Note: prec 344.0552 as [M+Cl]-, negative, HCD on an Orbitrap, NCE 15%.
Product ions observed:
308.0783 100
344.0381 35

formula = C13H13F2N5S
smiles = Cc1sc2ncnc(NCc3nccn3C(F)F)c2c1C
